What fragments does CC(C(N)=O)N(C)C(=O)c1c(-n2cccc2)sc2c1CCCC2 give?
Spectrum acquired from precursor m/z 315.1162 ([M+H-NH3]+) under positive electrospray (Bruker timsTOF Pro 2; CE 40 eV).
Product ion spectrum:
S [>30%] at m/z 202.0696 [C12H12NS+] 230.0641 [C13H12NOS+].
M [5-30%] at m/z 168.0818 169.0892 203.0653 [C11H11N2S+].
W [<5%] at m/z 135.0274 [C8H7S+] 163.0223 [C9H7OS+] 174.0384 [C10H8NS+] 185.0429 [C12H9S+] 187.0460 [C11H9NS+] 201.0609 [C12H11NS+].
Ion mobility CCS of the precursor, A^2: 169.4
